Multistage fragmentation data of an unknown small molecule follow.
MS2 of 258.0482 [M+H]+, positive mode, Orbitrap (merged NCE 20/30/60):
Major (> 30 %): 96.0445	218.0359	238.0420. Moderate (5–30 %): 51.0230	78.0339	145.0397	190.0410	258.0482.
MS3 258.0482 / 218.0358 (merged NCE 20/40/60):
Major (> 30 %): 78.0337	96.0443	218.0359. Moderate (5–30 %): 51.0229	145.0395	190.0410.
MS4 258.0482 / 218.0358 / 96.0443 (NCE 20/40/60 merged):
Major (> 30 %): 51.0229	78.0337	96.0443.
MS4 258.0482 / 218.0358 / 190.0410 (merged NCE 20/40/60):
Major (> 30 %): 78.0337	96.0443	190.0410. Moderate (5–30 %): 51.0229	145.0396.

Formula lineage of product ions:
C10H7F3N3O2+, minus F2H2 gives C10H5FN3O2+, minus CO gives C9H5FN3O+
1. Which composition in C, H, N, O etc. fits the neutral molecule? C10H6F3N3O2
2. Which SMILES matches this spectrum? O=C(O)c1cnn(-c2ccccn2)c1C(F)(F)F
3. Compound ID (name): 1-(pyridin-2-yl)-5-(trifluoromethyl)-1H-pyrazole-4-carboxylic acid
